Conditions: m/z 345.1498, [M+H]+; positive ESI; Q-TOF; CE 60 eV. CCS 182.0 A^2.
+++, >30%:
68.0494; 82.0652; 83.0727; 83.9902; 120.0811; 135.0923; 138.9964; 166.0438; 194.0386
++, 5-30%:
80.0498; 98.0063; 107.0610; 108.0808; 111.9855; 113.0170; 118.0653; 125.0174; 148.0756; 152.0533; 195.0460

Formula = C16H20N6OS
Smiles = CCc1nn2c(=O)cc(CN3CCCC3Cn3cccn3)nc2s1
